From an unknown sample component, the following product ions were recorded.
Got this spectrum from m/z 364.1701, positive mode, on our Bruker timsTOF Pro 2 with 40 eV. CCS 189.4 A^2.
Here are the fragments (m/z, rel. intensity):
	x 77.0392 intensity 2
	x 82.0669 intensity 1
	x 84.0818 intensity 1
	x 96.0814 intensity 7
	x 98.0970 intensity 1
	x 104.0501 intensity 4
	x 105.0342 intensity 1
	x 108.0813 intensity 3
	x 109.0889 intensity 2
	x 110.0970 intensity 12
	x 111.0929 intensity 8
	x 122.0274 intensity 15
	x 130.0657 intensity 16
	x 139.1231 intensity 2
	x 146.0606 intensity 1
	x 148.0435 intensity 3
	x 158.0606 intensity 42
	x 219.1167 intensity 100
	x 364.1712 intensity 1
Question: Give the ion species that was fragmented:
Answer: [M+H]+
Question: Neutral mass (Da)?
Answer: 363.1617
Question: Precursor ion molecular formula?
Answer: C18H26N3O3S+
Question: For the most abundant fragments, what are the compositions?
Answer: 158.0606 C10H8NO+; 130.0657 C9H8N+; 122.0274 C3H8NO2S+; 111.0929 C6H11N2+; 110.0970 C7H12N+
Question: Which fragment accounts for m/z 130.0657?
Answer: C9H8N+
Question: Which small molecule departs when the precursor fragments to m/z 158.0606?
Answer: C8H18N2O2S
Question: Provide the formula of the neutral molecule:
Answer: C18H25N3O3S
Question: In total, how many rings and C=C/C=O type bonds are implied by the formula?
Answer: 8
Question: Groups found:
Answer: tertiary amine, sulfonamide, benzene ring, piperidine
Question: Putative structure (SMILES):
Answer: CN(CC1CCCN(Cc2cc(-c3ccccc3)no2)C1)S(C)(=O)=O
